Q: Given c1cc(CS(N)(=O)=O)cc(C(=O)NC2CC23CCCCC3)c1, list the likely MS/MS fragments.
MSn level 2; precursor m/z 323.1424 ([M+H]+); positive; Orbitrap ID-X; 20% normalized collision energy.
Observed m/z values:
67.054 = 4 <C5H7+> | 109.101 = 34 <C8H13+> | 117.070 = 5 | 134.060 = 36 <C8H8NO+> | 151.087 = 3 | 198.022 = 100 <C8H8NO3S+> | 215.049 = 23 <C8H11N2O3S+> | 323.143 = 10 <C16H23N2O3S+>
